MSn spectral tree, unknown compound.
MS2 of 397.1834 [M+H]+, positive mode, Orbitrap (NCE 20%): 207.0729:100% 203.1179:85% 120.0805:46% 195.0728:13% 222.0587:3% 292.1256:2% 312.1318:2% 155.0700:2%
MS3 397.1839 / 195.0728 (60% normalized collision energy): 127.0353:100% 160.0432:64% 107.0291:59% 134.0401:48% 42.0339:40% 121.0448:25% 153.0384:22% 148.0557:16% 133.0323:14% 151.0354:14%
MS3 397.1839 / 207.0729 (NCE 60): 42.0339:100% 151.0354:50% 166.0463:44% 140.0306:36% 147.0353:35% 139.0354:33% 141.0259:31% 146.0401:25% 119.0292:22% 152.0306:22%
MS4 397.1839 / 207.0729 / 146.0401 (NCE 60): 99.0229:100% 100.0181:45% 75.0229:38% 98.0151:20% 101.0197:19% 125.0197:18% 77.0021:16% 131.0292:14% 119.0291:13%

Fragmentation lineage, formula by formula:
C22H23F2N4O+, minus C12H14N2O gives C10H9F2N2+
C22H23F2N4O+, minus C11H14N2O gives C11H9F2N2+, minus C2H4FN gives C9H5FN+
Formula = C22H22F2N4O
Smiles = Cn1cc(CNc2cccc(CN3CCCC3=O)c2)c(-c2cc(F)ccc2F)n1
